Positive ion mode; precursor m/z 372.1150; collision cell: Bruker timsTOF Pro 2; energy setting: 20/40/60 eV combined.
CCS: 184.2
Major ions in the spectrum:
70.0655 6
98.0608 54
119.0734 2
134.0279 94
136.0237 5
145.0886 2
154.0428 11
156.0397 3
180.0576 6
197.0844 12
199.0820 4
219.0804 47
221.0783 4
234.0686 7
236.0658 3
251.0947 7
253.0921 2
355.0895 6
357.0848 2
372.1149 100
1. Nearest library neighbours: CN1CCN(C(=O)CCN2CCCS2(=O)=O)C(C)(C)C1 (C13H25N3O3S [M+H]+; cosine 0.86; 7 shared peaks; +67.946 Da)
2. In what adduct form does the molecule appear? [M+H]+
3. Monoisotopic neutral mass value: 371.1070
4. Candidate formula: C16H22ClN3O3S
5. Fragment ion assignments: 197.0844 C10H14ClN2+, 134.0279 C4H8NO2S+, 98.0608 C5H8NO+
6. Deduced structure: O=C(CCN1CCCS1(=O)=O)N1CCNCC1c1cccc(Cl)c1
